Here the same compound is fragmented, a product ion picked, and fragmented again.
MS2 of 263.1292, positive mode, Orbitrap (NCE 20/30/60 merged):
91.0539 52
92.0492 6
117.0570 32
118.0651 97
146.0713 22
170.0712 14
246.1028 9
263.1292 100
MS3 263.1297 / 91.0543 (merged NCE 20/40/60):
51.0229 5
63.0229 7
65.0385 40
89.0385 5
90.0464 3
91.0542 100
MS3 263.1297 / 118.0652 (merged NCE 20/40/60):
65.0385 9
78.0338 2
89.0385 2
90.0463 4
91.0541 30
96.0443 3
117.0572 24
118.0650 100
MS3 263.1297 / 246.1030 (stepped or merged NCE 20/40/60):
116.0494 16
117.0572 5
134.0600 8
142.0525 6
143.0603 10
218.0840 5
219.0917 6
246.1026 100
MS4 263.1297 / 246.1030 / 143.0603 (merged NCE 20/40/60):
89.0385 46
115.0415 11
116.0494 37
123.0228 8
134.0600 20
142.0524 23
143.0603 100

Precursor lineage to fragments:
C16H15N4+, minus C9H8N4 gives C7H7+
C16H15N4+, minus C8H7N3 gives C8H8N+
C16H15N4+, minus H3N gives C16H12N3+, minus C7H5N gives C9H7N2+
Name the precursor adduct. [M+H]+
Which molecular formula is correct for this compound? C16H14N4
Compound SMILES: c1cncc(C2CC2Nc2ncnc3ccccc23)c1
